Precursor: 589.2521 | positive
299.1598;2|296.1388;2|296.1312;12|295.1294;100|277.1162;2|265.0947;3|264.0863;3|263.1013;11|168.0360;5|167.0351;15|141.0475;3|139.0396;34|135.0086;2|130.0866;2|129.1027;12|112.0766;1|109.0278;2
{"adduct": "[2M+H]+", "formula": "C14H18N2O5", "fragments": "295.1294 C14H19N2O5+; 264.0863 C13H14NO5+; 263.1013 C13H15N2O4+; 139.0396 C7H7O3+; 129.1027 C6H13N2O+", "smiles": "O=C(NC1CCC(=O)N(C)C1)c1ccoc1CC(=O)OC", "instrument": "Bruker timsTOF Pro 2", "collision_energy": "20/40/60 eV combined", "ccs": "237.0"}
